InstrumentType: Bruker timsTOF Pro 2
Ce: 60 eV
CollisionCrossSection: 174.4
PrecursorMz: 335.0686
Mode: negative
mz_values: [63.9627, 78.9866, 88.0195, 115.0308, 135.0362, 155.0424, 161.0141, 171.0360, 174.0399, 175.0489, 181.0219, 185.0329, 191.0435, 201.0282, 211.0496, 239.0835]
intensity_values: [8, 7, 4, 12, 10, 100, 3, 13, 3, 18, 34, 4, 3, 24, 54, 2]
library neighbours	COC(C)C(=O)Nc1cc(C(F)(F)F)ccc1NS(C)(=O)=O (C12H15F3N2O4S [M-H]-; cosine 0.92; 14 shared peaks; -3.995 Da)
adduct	[M-H]-
neutral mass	336.0755
formula	C13H15F3N2O3S
groups	amide, aniline nitrogen, sulfonamide, benzene ring, trifluoromethyl
smiles	CS(=O)(=O)Nc1ccc(C(F)(F)F)cc1NC(=O)C1CCC1
name	N-[2-methanesulfonamido-5-(trifluoromethyl)phenyl]cyclobutanecarboxamide
